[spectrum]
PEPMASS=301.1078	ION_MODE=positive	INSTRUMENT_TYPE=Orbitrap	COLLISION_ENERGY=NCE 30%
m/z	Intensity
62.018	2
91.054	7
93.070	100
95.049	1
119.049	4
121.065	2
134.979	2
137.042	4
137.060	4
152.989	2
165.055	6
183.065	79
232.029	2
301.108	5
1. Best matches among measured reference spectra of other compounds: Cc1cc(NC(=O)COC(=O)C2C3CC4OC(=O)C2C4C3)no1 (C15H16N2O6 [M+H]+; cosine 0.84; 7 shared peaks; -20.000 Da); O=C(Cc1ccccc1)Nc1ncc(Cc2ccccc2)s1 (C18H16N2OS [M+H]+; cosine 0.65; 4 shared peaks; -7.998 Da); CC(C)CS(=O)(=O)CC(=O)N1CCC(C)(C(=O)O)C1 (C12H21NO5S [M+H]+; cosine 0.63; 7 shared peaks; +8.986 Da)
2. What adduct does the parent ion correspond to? [M+H]+
3. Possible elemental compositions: C18H20S2 (-0.4 ppm), C12H19F3O3S (-0.6 ppm), C13H12F4N4 (+2.4 ppm), C17H16O5 (+2.5 ppm), C15H21FOS2 (-4.2 ppm); 20 CHNOPSFCl formulas within 5 ppm
4. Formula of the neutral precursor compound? C17H16O5
5. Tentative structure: O=C(COC(=O)C1C2CC3OC(=O)C1C3C2)c1ccccc1
